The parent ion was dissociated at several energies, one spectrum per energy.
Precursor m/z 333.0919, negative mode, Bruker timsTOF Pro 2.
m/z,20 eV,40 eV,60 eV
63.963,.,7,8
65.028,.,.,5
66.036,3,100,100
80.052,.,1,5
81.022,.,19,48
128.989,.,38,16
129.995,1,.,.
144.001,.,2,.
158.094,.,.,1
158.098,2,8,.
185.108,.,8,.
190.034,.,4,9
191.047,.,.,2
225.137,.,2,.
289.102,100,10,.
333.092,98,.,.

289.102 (C15H17N2O2S-) dominates at low energy and 66.036 (C4H4N-) at high energy.
adduct: [M-H]-
fragments: 289.102 C15H17N2O2S-, 128.989 C4H3NO2S-, 81.022 C4H3NO-, 66.036 C4H4N-
formula: C16H18N2O4S
smiles: CC1(C)CC(NS(=O)(=O)c2c[nH]c(C(=O)O)c2)c2ccccc21
